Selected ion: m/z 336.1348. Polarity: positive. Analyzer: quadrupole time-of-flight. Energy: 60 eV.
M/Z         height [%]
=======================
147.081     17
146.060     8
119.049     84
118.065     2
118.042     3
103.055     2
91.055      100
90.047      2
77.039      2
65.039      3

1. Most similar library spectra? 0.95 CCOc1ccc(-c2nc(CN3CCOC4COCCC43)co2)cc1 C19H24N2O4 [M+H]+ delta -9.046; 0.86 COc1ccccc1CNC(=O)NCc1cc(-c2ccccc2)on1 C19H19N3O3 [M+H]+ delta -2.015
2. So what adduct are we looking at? [M+H]+
3. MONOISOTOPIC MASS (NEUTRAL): 335.1270
4. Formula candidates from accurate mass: C19H17N3O3 (+1.6 ppm), C11H22ClN7OS (-5.9 ppm), C9H18ClF4N7 (+8.0 ppm), C13H22ClN3O5 (+8.1 ppm), C15H13N9O (+9.6 ppm); 58 CHNOPSFCl formulas within 10 ppm
5. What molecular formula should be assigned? C19H17N3O3
6. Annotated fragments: 146.060 C9H8NO+; 119.049 C8H7O+; 91.055 C7H7+; 65.039 C5H5+
7. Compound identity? 1-{[2-(4-ethoxyphenyl)-1,3-oxazol-4-yl]methyl}-4-methyl-2-oxo-1,2-dihydropyridine-3-carbonitrile
8. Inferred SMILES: CCOc1ccc(-c2nc(Cn3ccc(C)c(C#N)c3=O)co2)cc1
